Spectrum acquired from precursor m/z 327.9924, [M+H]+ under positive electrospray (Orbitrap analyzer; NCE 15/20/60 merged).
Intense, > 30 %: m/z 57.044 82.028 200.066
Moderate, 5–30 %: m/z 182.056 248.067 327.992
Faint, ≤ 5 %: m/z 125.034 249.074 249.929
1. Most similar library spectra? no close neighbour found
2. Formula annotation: C11H10BrN3O4
3. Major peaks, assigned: 248.067 C11H10N3O4+; 182.056 C7H8N3O3+; 125.034 C5H5N2O2+; 82.028 C4H4NO+
4. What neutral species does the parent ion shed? BrH (hydrogen bromide) to 248.067
5. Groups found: amide; furan; pyrimidine; aryl bromide
6. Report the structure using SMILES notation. Brc1ccc(C(=O)Nc2cc(=O)n(C)c(=O)n2C)o1
